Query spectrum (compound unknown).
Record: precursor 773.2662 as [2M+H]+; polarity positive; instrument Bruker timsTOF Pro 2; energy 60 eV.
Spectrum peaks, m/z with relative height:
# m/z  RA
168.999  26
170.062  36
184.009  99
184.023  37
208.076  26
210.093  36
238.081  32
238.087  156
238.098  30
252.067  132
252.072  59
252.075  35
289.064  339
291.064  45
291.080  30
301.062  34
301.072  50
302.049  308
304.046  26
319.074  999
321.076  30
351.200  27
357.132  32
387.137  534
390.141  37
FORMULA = C20H22N2O4S
SMILES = O=C(Nc1ccc2c(c1)COC2)c1cccc(S(=O)(=O)NC2CCCC2)c1
NAME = 3-(cyclopentylsulfamoyl)-N-(1,3-dihydro-2-benzofuran-5-yl)benzamide
